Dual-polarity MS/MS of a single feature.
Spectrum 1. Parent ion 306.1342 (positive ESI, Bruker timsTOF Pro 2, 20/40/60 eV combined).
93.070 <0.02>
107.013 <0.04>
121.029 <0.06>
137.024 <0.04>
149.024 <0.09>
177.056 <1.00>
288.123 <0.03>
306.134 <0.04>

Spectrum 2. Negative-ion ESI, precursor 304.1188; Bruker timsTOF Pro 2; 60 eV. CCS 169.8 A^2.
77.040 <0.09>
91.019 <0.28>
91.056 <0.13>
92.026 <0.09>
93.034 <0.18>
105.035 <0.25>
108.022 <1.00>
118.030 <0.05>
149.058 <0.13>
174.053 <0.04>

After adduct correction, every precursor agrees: 305.1269 from 306.1342 as [M+H]+, 305.1261 from 304.1188 as [M-H]-.
Q: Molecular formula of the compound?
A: C16H19NO5
Q: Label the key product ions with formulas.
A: from the [M+H]+ precursor, 177.056 C10H9O3+, 149.024 C8H5O3+, 137.024 C7H5O3+, 121.029 C7H5O2+, 107.013 C6H3O2+
Q: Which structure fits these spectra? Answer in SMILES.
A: O=C(O)CC1CCCN1C(=O)c1ccc2c(c1)OCCCO2
Q: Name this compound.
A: 2-[1-(3,4-dihydro-2H-1,5-benzodioxepine-7-carbonyl)pyrrolidin-2-yl]acetic acid
